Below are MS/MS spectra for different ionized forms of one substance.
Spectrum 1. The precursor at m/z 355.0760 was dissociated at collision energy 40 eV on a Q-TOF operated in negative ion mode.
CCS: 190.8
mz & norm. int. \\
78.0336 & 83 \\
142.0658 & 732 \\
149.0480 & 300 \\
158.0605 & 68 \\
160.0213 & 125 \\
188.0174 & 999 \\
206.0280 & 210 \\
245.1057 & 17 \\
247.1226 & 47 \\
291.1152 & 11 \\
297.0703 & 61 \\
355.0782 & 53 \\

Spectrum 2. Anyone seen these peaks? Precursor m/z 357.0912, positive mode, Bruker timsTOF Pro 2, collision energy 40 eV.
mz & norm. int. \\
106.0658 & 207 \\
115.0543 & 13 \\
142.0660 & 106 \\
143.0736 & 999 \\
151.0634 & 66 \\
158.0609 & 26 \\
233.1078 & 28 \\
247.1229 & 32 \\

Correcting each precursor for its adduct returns 356.0833 from 355.0760 as [M-H]-, 356.0839 from 357.0912 as [M+H]+.
- MolecularFormula: C18H16N2O4S
- MS2 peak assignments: from the [M-H]- precursor, 206.0280 C10H8NO2S-; 188.0174 C10H6NOS-; 160.0213 C9H6NS-; 149.0480 C8H7NO2-; 142.0658 C10H8N-
- Structure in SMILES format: Cc1ccc2ncccc2c1S(=O)(=O)Nc1ccc(CC(=O)O)cc1
